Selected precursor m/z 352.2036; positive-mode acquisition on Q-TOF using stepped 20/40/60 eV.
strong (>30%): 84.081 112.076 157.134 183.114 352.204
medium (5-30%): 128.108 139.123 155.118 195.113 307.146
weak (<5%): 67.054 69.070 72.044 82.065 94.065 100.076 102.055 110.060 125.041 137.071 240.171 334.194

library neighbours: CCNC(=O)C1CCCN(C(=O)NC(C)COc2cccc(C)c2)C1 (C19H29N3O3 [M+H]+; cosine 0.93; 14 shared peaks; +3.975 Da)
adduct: [M+H]+
neutral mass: 351.1958
formula: C18H26FN3O3
smiles: CCNC(=O)C1CCCN(C(=O)NC(C)COc2ccc(F)cc2)C1
